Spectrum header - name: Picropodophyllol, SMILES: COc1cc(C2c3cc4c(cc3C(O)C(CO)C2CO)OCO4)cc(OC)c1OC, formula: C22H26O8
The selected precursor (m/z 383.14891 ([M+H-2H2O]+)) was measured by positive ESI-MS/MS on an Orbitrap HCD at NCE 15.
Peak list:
365.13779: 100; 353.13779: 27; 383.14853: 20; 181.08589: 9; 334.11957: 7; 338.11490: 5; 215.07025: 4; 135.04410: 3; 322.11981: 3; 333.11230: 2;
312.09955: 2
